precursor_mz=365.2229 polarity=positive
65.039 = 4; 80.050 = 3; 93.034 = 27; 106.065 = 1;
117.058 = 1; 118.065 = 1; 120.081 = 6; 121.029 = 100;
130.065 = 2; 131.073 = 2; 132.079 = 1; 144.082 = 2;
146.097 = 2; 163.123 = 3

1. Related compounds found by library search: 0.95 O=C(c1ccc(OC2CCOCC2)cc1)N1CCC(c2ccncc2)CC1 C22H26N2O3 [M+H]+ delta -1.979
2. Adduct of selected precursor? [M+H]+
3. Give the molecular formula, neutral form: C23H28N2O2
4. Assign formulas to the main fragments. 163.123 C10H15N2+; 121.029 C7H5O2+; 120.081 C8H10N+; 93.034 C6H5O+; 65.039 C5H5+
5. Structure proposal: O=C(c1ccc(OC2CCCCC2)cc1)N1CCC(c2ccncc2)CC1
6. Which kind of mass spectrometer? Bruker timsTOF Pro 2
7. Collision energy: 60 eV
8. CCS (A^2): 211.4
